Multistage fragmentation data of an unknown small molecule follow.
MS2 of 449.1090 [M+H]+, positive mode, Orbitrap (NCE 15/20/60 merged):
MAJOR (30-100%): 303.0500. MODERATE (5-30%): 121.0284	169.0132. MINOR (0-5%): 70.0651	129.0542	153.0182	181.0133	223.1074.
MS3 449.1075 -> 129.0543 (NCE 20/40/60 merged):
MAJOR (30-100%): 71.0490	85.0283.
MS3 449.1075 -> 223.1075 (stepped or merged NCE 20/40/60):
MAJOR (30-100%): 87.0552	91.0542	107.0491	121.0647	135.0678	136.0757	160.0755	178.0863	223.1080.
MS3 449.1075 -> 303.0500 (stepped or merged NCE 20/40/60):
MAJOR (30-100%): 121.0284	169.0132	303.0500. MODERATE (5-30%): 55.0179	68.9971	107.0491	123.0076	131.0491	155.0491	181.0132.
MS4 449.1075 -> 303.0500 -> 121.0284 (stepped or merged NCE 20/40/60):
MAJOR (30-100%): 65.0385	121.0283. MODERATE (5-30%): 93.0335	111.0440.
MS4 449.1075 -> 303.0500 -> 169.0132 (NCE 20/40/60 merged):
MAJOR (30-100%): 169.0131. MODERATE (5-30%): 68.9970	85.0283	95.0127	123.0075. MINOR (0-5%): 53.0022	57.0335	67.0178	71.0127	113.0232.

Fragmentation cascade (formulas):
C21H21O11+ -(C15H12O8)-> C6H9O3+
C21H21O11+ -(C6H10O4)-> C15H11O7+
Q: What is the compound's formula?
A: C21H20O11
Q: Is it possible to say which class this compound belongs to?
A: Flavonoids / Flavonoid glycosides
Q: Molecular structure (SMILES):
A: c1(-c2oc3c(O)c(OC4OC(C)C(O)C(O)C4O)cc(O)c3c(=O)c2O)ccc(O)cc1
Q: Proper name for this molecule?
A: Rhodionin
